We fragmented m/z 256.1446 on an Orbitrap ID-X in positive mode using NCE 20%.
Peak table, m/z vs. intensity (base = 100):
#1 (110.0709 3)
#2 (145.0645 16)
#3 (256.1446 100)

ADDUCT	[M+H]+
NEUTRAL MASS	255.1372
CANDIDATE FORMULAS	C7H19ClFN7 (-0.5 ppm), C15H17N3O (+0.6 ppm), C12H18FN3O2 (-3.8 ppm); 4 CHNOPSFCl formulas within 5 ppm
FORMULA	C15H17N3O
PRECURSOR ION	C15H18N3O+
NAME	N-(3,5-dimethyl-1H-pyrazol-4-yl)-2,3-dihydro-1H-indene-5-carboxamide
SMILES	Cc1n[nH]c(C)c1NC(=O)c1ccc2c(c1)CCC2
